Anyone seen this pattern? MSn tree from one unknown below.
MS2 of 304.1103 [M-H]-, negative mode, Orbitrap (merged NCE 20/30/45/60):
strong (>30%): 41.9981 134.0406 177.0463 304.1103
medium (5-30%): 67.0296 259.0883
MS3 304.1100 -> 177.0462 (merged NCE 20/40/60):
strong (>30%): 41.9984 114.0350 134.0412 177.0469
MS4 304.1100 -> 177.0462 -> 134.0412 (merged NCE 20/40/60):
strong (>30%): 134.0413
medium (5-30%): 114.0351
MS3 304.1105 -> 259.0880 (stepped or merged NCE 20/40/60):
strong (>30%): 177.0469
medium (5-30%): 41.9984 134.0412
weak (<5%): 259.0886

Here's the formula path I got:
C15H15FN3O3- -(CH3NO)-> C14H12FN2O2-
1. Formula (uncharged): C15H16FN3O3
2. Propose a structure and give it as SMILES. NC(=O)C1(O)CCN(C(=O)c2cc3c(F)cccc3[nH]2)CC1
